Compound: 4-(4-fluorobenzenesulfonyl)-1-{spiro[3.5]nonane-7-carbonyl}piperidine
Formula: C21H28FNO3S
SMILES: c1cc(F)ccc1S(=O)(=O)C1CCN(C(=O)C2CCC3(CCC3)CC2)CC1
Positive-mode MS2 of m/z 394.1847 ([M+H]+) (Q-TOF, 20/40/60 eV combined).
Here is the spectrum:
394.186  1.00
246.078  0.06
244.081  0.82
151.112  0.02
123.117  0.24
95.086  0.03
84.081  0.19
81.070  0.82
79.054  0.13
77.039  0.02
67.054  0.11
CCS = 196.3
